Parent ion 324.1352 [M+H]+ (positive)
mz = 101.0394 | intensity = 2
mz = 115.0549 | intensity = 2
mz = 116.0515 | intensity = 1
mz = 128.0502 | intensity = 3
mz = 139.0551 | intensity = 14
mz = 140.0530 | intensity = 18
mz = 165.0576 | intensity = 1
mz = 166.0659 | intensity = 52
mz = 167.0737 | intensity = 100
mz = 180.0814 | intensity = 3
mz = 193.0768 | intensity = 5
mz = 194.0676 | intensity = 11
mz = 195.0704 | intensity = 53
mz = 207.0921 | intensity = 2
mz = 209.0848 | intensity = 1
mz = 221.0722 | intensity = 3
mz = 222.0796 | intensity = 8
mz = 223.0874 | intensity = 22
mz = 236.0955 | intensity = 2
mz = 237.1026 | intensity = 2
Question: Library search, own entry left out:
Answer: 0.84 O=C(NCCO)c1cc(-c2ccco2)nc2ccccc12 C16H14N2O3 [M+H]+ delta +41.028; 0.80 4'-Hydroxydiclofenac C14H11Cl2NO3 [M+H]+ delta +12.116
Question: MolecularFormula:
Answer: C18H17N3O3
Question: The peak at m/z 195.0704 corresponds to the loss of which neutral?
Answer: C5H9N2O2
Question: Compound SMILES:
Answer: c12ccccc1nc(-c1ccco1)cc2C(=O)N(C)CC(=O)NC
Question: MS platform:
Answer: Bruker timsTOF Pro 2
Question: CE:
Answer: 60 eV
Question: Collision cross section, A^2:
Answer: 177.1
